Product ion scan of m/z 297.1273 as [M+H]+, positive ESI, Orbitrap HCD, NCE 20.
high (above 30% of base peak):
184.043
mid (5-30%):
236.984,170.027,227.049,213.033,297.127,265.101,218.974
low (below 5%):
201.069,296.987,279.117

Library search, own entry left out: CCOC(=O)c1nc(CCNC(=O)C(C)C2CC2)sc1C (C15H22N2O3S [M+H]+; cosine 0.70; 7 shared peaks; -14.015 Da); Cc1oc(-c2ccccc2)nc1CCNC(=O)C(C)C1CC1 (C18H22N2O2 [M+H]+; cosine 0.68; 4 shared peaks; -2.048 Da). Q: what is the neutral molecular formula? C14H20N2O3S. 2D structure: COC(=O)c1nc(CCNC(=O)C(C)C2CC2)sc1C.
